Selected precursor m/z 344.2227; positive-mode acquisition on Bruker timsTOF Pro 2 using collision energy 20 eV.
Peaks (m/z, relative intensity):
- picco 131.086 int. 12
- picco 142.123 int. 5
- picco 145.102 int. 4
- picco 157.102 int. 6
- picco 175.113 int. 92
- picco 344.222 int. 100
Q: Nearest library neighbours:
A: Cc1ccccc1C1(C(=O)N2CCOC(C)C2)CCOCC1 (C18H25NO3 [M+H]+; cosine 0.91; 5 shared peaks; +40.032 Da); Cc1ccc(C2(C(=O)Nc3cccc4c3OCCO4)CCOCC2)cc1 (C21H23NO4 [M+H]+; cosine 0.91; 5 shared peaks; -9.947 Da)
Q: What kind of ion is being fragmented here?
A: [M+H]+
Q: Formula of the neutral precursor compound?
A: C21H29NO3
Q: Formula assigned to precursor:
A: C21H30NO3+
Q: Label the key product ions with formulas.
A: 175.113 C12H15O+, 157.102 C12H13+, 145.102 C11H13+, 142.123 C8H16NO+, 131.086 C10H11+
Q: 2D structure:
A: Cc1ccccc1C1(C(=O)N2CCOC(C3CCC3)C2)CCOCC1
